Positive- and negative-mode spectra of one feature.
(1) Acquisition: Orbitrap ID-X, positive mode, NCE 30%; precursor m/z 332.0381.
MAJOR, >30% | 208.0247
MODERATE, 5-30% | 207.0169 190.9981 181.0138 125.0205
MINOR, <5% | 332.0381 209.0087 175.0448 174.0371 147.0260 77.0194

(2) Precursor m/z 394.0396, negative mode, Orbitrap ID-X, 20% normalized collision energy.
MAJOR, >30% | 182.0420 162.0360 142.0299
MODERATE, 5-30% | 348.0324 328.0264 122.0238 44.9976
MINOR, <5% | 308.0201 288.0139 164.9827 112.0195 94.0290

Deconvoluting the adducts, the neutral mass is 349.0414 from 332.0381 as [M+H-H2O]+; 349.0414 from 394.0396 as [M+HCOO]-.
Question: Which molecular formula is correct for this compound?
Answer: C14H14F3NO2S2
Question: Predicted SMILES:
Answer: O=C(CCC(F)(F)F)NCC(O)c1ccc(-c2ccsc2)s1
